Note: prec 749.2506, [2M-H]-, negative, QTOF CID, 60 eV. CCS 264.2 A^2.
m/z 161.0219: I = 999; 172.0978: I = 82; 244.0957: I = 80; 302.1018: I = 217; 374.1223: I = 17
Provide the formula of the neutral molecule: C17H20F3NO5. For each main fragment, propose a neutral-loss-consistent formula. 244.0957 C12H13F3NO-; 172.0978 C8H14NO3-; 161.0219 C7H4F3O-. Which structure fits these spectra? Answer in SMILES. O=C(O)CCN(C(=O)COc1cccc(C(F)(F)F)c1)C1CCOCC1.
